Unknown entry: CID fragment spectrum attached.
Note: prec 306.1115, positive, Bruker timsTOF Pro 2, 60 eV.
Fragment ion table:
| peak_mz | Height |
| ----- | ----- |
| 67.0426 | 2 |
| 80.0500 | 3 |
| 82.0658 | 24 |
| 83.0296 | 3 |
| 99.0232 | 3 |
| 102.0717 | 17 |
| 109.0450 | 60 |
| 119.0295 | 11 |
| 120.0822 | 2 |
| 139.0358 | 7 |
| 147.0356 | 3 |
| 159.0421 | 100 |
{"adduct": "[M+H]+", "formula": "C14H15F4NO2", "smiles": "c1(CC(=O)N2CC(F)CC2CO)cccc(C(F)(F)F)c1"}
